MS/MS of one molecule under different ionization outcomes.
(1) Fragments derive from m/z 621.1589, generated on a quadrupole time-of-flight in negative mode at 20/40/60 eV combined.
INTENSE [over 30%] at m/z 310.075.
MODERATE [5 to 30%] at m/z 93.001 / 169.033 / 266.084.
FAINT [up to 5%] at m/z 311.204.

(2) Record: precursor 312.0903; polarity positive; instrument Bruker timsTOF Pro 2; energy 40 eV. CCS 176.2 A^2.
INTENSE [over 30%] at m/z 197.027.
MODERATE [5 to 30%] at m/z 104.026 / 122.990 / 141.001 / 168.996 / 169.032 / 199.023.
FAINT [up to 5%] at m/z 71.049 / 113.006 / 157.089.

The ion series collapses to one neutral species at 311.0831 from 621.1589 as [2M-H]-, 311.0830 from 312.0903 as [M+H]+.
Formula	C14H17NO5S
Fragments	from the [M+H]+ precursor, 197.027 C9H9O3S+; 169.032 C8H9O2S+; 168.996 C7H5O3S+; 141.001 C6H5O2S+; 104.026 C7H4O+
Smiles	N(C(=O)c1cccc(S(=O)(=O)CC)c1)C1CC(C(=O)O)C1
